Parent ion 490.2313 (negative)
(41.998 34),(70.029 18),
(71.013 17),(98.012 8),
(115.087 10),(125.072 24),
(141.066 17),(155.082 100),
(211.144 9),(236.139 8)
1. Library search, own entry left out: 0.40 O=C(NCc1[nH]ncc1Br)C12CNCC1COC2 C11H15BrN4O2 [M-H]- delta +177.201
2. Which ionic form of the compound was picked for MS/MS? [M+HCOO]-
3. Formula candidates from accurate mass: C22H31N5O5 (+1.3 ppm), C23H27N9O (-1.7 ppm), C20H36FN5OS2 (-3.2 ppm), C17H31F4N5O4 (+4.2 ppm), C21H35NO9 (+4.3 ppm); 55 CHNOPSFCl formulas within 5 ppm
4. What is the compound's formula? C22H31N5O5
5. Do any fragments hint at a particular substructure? 41.998 = cyanate
6. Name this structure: Z-Lvg-chn2
7. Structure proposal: CC(C)CC(NC(=O)OCc1ccccc1)C(=O)NC(C(=O)NCC(=O)C=[N+]=[N-])C(C)C
8. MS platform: Orbitrap ID-X
9. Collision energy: NCE 60%
